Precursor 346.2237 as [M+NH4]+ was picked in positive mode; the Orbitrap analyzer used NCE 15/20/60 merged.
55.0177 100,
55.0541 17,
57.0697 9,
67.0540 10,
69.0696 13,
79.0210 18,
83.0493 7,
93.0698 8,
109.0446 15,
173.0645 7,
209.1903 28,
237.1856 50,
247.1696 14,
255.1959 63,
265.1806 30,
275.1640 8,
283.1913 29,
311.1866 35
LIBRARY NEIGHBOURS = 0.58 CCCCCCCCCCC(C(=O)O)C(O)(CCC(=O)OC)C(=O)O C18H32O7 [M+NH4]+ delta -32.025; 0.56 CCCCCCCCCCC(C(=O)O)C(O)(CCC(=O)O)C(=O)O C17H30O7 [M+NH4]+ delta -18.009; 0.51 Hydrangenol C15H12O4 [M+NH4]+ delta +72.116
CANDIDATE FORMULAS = C18H32OS2 (+1.3 ppm), C17H28O6 (+3.9 ppm), C15H30F2O3S (+4.6 ppm); 16 CHNOPSFCl formulas within 5 ppm
FORMULA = C17H28O6
FRAGMENTS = 255.1959 C15H27O3+; 237.1856 C15H25O2+; 55.0177 C3H3O+
DIAGNOSTIC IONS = 57.0697 = butyl cation
SMILES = CCCCCCCCCCC(C(=O)O)C1(C(=O)O)CCC(=O)O1
NAME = Spiculisporic acid
